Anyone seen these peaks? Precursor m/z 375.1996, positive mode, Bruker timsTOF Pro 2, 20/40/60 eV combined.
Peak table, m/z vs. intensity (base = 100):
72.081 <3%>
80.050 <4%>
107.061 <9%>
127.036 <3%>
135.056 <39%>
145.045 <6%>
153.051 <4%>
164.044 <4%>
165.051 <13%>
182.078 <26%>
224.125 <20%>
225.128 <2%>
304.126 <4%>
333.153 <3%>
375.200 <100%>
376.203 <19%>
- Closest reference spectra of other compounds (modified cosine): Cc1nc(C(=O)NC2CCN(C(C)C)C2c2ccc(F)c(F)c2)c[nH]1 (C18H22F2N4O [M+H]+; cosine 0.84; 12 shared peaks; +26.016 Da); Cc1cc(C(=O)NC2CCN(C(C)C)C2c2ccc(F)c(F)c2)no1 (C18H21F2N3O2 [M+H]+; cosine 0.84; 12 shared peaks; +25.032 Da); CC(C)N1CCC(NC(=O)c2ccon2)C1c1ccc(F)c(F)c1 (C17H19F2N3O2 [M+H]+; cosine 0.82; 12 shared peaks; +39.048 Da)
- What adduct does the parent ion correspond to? [M+H]+
- What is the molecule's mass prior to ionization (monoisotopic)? 374.1918
- Possible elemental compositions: C20H24F2N4O (+1.4 ppm), C12H31N4O7P (-1.9 ppm), C11H30N6O6S (-6.5 ppm); 64 CHNOPSFCl formulas within 10 ppm
- Identify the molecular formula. C20H24F2N4O
- Best-matching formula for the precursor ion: C20H25F2N4O+
- Unsaturation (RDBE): 10
- Which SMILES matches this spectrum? Cc1ncc(C(=O)NC2CCN(C(C)C)C2c2ccc(F)c(F)c2)c(C)n1
- What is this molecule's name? N-[2-(3,4-difluorophenyl)-1-(propan-2-yl)pyrrolidin-3-yl]-2,4-dimethylpyrimidine-5-carboxamide
